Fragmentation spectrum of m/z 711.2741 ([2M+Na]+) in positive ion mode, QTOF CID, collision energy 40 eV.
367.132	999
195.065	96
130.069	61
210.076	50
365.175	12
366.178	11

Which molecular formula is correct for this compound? C16H20N6OS. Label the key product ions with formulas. 367.132 C16H20N6NaOS+. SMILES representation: Cc1cc(C)n2ncc(-c3noc(C(C)N4CCSCC4)n3)c2n1.
